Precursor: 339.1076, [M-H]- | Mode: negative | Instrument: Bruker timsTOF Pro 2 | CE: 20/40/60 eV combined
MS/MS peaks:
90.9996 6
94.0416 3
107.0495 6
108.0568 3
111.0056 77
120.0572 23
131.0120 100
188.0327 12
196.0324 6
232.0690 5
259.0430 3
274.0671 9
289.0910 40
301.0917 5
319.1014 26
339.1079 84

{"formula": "C15H15F3N4O2", "name": "2,4,5-trifluoro-N-methyl-N-{[(2S,3S)-3-(1H-1,2,4-triazol-5-yl)oxolan-2-yl]methyl}benzamide", "smiles": "CN(CC1OCCC1c1ncn[nH]1)C(=O)c1cc(F)c(F)cc1F"}
